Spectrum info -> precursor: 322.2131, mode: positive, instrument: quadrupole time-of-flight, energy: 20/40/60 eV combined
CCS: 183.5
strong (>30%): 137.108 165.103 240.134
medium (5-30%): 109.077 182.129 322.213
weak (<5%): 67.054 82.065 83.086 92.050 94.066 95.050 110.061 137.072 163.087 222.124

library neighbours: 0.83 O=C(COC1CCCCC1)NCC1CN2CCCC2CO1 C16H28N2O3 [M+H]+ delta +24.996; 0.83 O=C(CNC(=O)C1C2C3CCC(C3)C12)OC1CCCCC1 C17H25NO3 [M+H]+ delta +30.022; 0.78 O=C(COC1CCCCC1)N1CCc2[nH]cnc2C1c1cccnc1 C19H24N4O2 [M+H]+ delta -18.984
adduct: [M+H]+
neutral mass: 321.2052
formula: C17H27N3O3
fragments: 240.134 C11H18N3O3+, 182.129 C9H16N3O+, 165.103 C9H13N2O+, 137.108 C8H13N2+, 109.077 C6H9N2+
smiles: CCc1n[nH]c(=O)c(CNC(=O)COC2CCCCC2)c1CC
